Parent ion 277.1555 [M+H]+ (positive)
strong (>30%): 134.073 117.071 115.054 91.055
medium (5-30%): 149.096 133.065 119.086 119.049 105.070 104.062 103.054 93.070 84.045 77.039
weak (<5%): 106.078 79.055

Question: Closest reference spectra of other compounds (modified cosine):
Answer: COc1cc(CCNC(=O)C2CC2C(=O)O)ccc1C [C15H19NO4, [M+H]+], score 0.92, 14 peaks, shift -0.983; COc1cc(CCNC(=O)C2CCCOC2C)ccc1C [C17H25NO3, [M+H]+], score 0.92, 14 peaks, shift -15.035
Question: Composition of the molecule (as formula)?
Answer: C15H20N2O3
Question: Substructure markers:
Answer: 91.055 = benzyl/tropylium; 77.039 = phenyl
Question: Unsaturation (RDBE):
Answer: 7
Question: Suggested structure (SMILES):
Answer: COc1cc(CCNC(=O)C2CCC(=O)N2)ccc1C
Question: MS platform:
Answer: Bruker timsTOF Pro 2
Question: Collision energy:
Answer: 60 eV
